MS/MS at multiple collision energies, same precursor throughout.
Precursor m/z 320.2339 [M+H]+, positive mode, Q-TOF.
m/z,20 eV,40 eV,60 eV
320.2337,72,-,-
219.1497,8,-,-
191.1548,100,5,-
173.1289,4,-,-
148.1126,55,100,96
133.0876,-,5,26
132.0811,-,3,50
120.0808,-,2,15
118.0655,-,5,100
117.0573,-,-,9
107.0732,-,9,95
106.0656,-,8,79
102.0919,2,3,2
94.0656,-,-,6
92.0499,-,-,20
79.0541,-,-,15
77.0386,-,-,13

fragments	191.1548 C12H19N2+, 148.1126 C10H14N+, 133.0876 C9H11N+, 132.0811 C9H10N+, 120.0808 C8H10N+, 107.0732 C7H9N+, 106.0656 C7H8N+, 92.0499 C6H6N+
formula	C18H29N3O2
smiles	Cc1cccnc1C(NC(C)C(=O)NCC1CCCO1)C(C)C
